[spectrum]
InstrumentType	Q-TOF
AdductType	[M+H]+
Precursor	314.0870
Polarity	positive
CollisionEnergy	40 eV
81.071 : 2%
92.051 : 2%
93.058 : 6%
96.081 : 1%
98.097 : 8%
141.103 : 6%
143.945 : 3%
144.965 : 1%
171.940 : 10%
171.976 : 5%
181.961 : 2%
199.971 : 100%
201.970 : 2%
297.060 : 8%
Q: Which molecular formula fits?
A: C13H20BrN3O
Q: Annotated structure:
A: CCn1cc(Br)cc1C(=O)N1CCCCC1CN
Q: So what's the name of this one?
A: 1-[1-(4-bromo-1-ethyl-1H-pyrrole-2-carbonyl)piperidin-2-yl]methanamine
